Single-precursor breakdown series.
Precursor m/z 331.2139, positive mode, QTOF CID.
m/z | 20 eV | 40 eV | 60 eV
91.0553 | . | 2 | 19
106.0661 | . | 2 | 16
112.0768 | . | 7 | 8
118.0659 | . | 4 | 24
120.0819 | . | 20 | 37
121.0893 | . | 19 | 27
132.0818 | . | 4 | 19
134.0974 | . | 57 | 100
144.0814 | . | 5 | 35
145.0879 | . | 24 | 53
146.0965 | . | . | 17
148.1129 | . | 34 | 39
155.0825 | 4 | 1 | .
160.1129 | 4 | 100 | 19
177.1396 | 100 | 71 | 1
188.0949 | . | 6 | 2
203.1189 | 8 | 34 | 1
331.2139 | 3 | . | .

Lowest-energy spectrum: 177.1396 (C11H17N2+) on top. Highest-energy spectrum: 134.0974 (C9H12N+) on top.
Ion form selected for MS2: [M+H]+. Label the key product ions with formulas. 203.1189 C12H15N2O+, 177.1396 C11H17N2+, 160.1129 C11H14N+, 148.1129 C10H14N+, 146.0965 C10H12N+, 145.0879 C10H11N+, 144.0814 C10H10N+, 134.0974 C9H12N+. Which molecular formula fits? C18H26N4O2. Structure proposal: c12ccccc1CN(C(=O)NCCNC(=O)C1CC1)C(C)CN2C.
